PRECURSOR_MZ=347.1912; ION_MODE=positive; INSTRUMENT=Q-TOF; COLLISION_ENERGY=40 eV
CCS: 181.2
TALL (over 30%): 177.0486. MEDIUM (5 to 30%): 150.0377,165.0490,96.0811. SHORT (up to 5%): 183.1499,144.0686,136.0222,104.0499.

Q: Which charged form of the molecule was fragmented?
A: [M+H]+
Q: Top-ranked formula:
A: C18H26N4OS
Q: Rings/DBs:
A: 8
Q: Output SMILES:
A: n1c(C2CC2)c(CN2CCCC(NC(=O)C(C)C)C2)n2ccsc12
Q: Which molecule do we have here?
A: N-[1-({6-cyclopropylimidazo[2,1-b][1,3]thiazol-5-yl}methyl)piperidin-3-yl]-2-methylpropanamide
